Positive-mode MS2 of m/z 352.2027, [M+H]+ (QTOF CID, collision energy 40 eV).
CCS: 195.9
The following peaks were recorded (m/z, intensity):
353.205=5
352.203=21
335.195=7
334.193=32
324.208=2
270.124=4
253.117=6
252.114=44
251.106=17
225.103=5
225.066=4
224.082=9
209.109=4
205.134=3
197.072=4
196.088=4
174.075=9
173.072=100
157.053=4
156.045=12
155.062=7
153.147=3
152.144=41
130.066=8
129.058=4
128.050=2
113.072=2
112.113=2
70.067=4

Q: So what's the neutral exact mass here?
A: 351.1947
Q: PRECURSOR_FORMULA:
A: C21H26N3O2+
Q: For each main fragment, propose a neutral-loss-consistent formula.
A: 334.193 C21H24N3O+, 252.114 C15H14N3O+, 224.082 C13H10N3O+, 173.072 C10H9N2O+, 156.045 C10H6NO+, 155.062 C10H7N2+, 152.144 C10H18N+, 130.066 C9H8N+
Q: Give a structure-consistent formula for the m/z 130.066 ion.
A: C9H8N+
Q: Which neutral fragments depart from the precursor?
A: H2O (water) to 334.193
Q: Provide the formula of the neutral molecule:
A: C21H25N3O2
Q: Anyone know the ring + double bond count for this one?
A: 11
Q: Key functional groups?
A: amide, lactam, benzene ring, pyridine
Q: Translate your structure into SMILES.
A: O=C(NC1CCCN(C2CCCCC2)C1=O)c1ccnc2ccccc12
